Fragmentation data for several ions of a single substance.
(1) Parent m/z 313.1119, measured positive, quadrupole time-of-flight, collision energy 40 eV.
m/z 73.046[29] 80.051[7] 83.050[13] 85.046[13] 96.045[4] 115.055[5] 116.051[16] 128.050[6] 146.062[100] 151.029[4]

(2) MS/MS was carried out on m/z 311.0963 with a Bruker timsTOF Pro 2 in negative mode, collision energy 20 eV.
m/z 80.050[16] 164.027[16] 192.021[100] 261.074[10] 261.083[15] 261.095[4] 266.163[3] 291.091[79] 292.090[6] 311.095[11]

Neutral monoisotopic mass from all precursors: 312.1046 from 313.1119 as [M+H]+; 312.1036 from 311.0963 as [M-H]-.
FORMULA: C15H18ClFN2O2
FRAGMENTS: from the [M+H]+ precursor, 146.062 C6H9FNO2+, 128.050 C6H7FNO+, 116.051 C5H7FNO+, 83.050 C5H7O+, 73.046 C4H6F+
SMILES: O=C(NC1CC1c1ccc(Cl)cc1)N1CCC(F)(CO)C1
